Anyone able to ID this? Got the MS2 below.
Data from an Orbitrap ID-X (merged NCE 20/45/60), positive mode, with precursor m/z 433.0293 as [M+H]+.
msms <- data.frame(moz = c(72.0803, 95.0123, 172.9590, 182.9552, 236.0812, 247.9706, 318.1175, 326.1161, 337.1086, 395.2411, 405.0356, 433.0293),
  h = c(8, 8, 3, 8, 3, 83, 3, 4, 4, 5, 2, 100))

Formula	C21H13BrN4O2
Smiles	n1cc2c(=O)n(-c3ccc(Br)cc3)c(-c3ccco3)nc2n1-c1ccccc1
